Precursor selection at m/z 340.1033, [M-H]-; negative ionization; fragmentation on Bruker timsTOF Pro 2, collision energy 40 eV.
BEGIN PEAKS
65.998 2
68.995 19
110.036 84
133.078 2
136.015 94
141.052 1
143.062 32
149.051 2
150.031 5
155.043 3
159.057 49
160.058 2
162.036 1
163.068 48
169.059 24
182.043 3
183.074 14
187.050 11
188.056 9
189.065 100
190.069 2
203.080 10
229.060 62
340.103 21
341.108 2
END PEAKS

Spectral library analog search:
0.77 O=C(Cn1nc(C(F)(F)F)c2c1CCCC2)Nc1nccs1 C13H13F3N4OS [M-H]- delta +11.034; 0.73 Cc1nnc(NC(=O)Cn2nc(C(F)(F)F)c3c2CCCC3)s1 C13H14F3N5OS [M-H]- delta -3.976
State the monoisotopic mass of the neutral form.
341.1100
Candidate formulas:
C14H14F3N5O2 (+1.8 ppm), C9H17F2N7O3S (+7.1 ppm), C10H21Cl2N7O2 (-8.2 ppm); 66 CHNOPSFCl formulas within 10 ppm
What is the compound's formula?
C14H14F3N5O2
What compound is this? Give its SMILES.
O=C(Cn1nc(C(F)(F)F)c2c1CCCC2)Nc1ccc(O)nn1
Q: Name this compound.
N-(6-hydroxypyridazin-3-yl)-2-[3-(trifluoromethyl)-4,5,6,7-tetrahydro-1H-indazol-1-yl]acetamide
